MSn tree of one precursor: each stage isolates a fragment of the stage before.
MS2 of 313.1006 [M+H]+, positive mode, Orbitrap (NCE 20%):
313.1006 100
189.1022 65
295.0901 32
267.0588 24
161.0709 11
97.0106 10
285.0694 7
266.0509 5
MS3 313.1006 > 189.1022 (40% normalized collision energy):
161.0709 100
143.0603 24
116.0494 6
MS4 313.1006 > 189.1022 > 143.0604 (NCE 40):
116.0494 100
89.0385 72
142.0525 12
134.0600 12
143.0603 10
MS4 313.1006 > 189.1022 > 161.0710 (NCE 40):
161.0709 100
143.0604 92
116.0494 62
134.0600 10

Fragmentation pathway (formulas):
C17H17N2O2S+ -(C6H4OS)-> C11H13N2O+ -(C2H6O)-> C9H7N2+
C17H17N2O2S+ -(C6H4OS)-> C11H13N2O+ -(C2H4)-> C9H9N2O+
1. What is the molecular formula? C17H16N2O2S
2. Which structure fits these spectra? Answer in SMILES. CCOc1ccc2cccc(NC(=O)Cc3cccs3)c2n1
3. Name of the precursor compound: N-(2-ethoxyquinolin-8-yl)-2-(thiophen-2-yl)acetamide
